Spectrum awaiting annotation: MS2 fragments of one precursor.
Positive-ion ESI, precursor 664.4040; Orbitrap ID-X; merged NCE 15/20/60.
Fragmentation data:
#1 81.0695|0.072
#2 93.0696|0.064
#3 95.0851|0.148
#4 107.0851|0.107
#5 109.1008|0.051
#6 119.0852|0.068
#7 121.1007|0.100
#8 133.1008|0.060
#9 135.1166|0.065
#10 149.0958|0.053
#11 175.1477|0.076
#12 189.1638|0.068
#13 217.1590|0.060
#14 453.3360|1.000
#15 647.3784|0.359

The [M+NH4]+ assignment implies a neutral mass of 664.4040 - 18.0338 = 646.3702 Da.
Even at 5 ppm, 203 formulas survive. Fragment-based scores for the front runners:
C25H47F5N10O4 0.0 ppm, 100%
C29H51FN6O9 0.0 ppm, 100%
C33H46N10O4 -0.3 ppm, 100%
C36H54O10 -2.4 ppm, 100%
Rather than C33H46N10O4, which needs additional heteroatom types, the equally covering C36H54O10 is selected (-2.4 ppm, RDBE 10).
Identify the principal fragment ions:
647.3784 C36H55O10+, loss of ammonia from the adduct (H3N)
453.3360 C30H45O3+, loss of C6H13NO7
189.1638 C14H21+, loss of C22H37NO10
175.1477 C13H19+, loss of C23H39NO10
121.1007 C9H13+, loss of C27H45NO10
119.0852 C9H11+, loss of C27H47NO10
107.0851 C8H11+, loss of C28H47NO10
95.0851 C7H11+, loss of C29H47NO10
81.0695 C6H9+, loss of C30H49NO10
Which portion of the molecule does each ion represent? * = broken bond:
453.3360 *C1CCC2(C)C(CCC3(C)C2C(=O)C=C2C4CC(C)(C(=O)O)CCC4(C)CCC23C)C1(C)C
Output: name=Monoglucuronylglycyrrhetinic acid; formula=C36H54O10; smiles=CC1(C(=O)O)CCC2(C)CCC3(C)C(=CC(=O)C4C5(C)CCC(OC6OC(C(=O)O)C(O)C(O)C6O)C(C)(C)C5CCC43C)C2C1
Identify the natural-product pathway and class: Terpenoids > Triterpenoids
